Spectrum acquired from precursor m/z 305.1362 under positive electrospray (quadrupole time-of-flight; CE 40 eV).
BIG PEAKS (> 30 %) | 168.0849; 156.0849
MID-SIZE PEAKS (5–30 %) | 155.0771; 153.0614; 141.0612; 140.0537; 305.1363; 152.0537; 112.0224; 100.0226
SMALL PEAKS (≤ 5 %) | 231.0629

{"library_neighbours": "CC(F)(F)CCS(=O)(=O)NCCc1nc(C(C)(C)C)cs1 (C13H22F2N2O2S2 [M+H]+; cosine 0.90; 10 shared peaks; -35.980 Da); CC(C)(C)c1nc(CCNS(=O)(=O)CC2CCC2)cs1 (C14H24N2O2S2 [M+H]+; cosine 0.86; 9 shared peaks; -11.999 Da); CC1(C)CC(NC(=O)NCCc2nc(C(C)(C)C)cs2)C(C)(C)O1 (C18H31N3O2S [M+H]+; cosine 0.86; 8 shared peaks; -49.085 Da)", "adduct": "[M+H]+", "candidate_formulas": "C18H21FOS (-2.6 ppm), C13H24N2O2S2 (+3.3 ppm), C11H21N4O4P (-3.7 ppm), C8H22FN4O5P (-7.4 ppm); 38 CHNOPSFCl formulas within 10 ppm", "formula": "C13H24N2O2S2", "fragments": "168.0849 C9H14NS+; 156.0849 C8H14NS+; 155.0771 C8H13NS+; 153.0614 C8H11NS+; 152.0537 C8H10NS+; 141.0612 C7H11NS+; 140.0537 C7H10NS+; 112.0224 C5H6NS+", "smiles": "CCCCS(=O)(=O)NCCc1nc(C(C)(C)C)cs1"}
